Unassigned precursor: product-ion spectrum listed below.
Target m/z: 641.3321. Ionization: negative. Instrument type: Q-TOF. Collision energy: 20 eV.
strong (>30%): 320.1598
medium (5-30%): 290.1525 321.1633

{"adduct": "[2M-H]-", "formula": "C16H23N3O4", "smiles": "CC(C)Cc1cc(C(=O)N2CCN(C)C(=O)C2CO)cc(O)n1"}
